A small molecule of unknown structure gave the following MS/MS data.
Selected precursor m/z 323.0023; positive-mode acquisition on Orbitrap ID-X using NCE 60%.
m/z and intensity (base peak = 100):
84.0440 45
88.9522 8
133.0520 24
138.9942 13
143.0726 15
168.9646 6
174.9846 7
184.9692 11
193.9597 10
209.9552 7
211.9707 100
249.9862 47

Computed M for [M+H]+: 323.0023 - 1.0073 = 321.9950
Allowing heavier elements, C13H11BrN2O3 fits at -0.9 ppm (RDBE 9).
Fragment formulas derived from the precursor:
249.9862 C11H9BrNO+, loss of C2H3NO2
211.9707 C8H7BrNO+, loss of C5H5NO2
209.9552 C8H5BrNO+, loss of C5H7NO2
193.9597 C8H5BrN+, loss of C5H7NO3
168.9646 C7H6Br+, loss of C6H6N2O3
143.0726 C10H9N+, loss of C3H3BrNO3
133.0520 C8H7NO+, loss of C5H5BrNO2
84.0440 C4H6NO+, loss of C9H6BrNO2
Here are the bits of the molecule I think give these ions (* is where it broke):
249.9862 *CCC(*)N1Cc2c(Br)cccc2C1=O
211.9707 *N1Cc2c(Br)cccc2C1=O
209.9552 *N1Cc2c(Br)cccc2C1=O
168.9646 *Cc1c(*)cccc1Br
Everything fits O=C1CCC(N2Cc3c(Br)cccc3C2=O)C(=O)N1, a C13H11BrN2O3 molecule.
